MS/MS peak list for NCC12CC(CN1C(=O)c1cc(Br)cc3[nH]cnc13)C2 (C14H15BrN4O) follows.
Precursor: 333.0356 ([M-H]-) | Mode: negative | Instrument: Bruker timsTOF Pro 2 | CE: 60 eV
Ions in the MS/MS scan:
strong (>30%): 78.918
medium (5-30%): 193.949 194.956
CCS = 169.5
